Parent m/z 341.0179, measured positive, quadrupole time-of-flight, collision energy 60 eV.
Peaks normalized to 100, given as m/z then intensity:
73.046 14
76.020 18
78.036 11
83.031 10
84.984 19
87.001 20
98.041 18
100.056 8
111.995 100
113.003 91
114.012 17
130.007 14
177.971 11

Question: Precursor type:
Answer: [M+H]+
Question: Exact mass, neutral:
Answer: 340.0096
Question: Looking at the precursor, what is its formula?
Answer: C11H12ClF2N2O4S+
Question: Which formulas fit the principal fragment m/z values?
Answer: 113.003 C5H2FO2+; 111.995 C5H3ClN+; 100.056 C5H7FN+; 83.031 C2H5F2O+; 73.046 C4H6F+
Question: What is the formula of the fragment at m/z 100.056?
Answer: C5H7FN+
Question: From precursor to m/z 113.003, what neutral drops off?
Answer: C6H10ClFN2O2S
Question: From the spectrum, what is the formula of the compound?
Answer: C11H11ClF2N2O4S
Question: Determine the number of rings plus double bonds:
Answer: 6
Question: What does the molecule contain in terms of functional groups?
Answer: carboxylic acid; sulfonamide; pyridine; piperidine; aryl chloride
Question: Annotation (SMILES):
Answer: O=C(O)C1CN(S(=O)(=O)c2cncc(Cl)c2)CCC1(F)F
Question: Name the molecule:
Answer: 1-[(5-chloropyridin-3-yl)sulfonyl]-4,4-difluoropiperidine-3-carboxylic acid
